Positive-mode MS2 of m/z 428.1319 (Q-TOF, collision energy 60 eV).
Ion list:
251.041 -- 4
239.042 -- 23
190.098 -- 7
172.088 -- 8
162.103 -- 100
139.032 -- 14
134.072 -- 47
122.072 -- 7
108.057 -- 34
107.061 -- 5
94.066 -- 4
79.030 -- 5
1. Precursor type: [M+H]+
2. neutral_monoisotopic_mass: 427.1234
3. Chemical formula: C21H22ClN5OS
4. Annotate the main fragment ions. 251.041 C12H12ClN2S+; 239.042 C11H12ClN2S+; 190.098 C10H12N3O+; 162.103 C9H12N3+; 139.032 C8H8Cl+; 108.057 C5H6N3+; 107.061 C6H7N2+; 79.030 C4H3N2+
5. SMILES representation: Cc1ccc(Cc2cnc(NC(=O)C3CCCN(c4cnccn4)C3)s2)cc1Cl
